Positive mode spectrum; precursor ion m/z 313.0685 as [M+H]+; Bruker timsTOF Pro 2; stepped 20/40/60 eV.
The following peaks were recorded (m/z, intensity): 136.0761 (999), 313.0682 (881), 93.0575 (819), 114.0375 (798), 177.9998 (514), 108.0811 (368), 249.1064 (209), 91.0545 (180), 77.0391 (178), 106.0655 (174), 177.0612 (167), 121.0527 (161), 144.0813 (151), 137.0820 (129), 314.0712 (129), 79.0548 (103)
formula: C13H16N2O3S2
smiles: c1(C)nc(C)c(S(=O)(=O)Nc2ccc(C)cc2OC)s1
